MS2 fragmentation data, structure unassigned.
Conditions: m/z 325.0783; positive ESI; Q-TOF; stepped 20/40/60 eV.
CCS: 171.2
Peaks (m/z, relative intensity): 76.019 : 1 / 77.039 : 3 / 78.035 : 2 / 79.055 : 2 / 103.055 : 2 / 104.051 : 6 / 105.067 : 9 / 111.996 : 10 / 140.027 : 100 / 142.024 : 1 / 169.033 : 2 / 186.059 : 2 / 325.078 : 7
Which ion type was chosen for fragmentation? [M+H]+
Give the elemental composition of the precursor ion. C15H18ClN2O2S+
Assign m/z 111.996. C5H3ClN+
Which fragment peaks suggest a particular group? 77.039 = phenyl
Anyone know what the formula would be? C15H17ClN2O2S
Sum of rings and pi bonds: 8
Structural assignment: Cc1ccc(S(=O)(=O)NC(C)c2ccc(Cl)cn2)c(C)c1
